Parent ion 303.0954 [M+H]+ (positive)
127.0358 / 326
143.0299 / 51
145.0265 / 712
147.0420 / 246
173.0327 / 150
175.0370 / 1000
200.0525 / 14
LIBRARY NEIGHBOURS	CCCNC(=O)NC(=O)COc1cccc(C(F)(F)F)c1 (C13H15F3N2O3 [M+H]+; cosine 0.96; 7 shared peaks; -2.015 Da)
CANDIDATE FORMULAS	C13H13F3N2O3 (+1.0 ppm), C15H17ClF2O2 (-1.3 ppm), C18H19ClS (-4.9 ppm), C19H11FN2O (+8.5 ppm); 52 CHNOPSFCl formulas within 10 ppm
FORMULA	C13H13F3N2O3
PRECURSOR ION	C13H14F3N2O3+
FRAGMENTS	175.0370 C8H6F3O+, 147.0420 C7H6F3+, 145.0265 C7H4F3+, 143.0299 C7H5F2O+, 127.0358 C7H5F2+
SMILES	O=C(COc1cccc(C(F)(F)F)c1)NC(=O)NC1CC1
INSTRUMENT	Bruker timsTOF Pro 2
COLLISION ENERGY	40 eV
CCS	163.4
